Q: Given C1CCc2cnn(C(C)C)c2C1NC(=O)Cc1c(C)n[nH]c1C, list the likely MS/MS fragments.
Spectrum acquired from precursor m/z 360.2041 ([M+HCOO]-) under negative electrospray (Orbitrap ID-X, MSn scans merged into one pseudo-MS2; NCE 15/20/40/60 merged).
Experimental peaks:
ms2 = [(44.998,1000),(107.062,66),(109.077,156),(119.062,69),(136.088,61),(152.083,106),(176.119,60),(314.198,959)]
